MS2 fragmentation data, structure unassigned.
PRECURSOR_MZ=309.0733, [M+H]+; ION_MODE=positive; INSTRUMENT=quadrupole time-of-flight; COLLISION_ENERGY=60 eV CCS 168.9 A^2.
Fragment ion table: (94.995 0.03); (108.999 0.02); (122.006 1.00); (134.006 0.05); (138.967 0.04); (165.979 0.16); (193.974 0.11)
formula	C14H16N2O2S2
name	2-ethyl-4-[2-(thiophen-2-yl)-1,3-thiazole-4-carbonyl]morpholine
smiles	CCC1CN(C(=O)c2csc(-c3cccs3)n2)CCO1
